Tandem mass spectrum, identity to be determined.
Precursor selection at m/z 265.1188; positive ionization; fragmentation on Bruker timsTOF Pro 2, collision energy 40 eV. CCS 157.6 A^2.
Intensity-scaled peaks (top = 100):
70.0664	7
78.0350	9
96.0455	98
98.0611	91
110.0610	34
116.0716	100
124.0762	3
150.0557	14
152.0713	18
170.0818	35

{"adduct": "[M+H]+", "formula": "C13H16N2O4", "groups": "carboxylic acid; amide; pyridine; pyrrolidine", "smiles": "O=C(O)C1CCN(C(=O)CCn2ccccc2=O)C1", "name": "1-[3-(2-oxo-1,2-dihydropyridin-1-yl)propanoyl]pyrrolidine-3-carboxylic acid"}
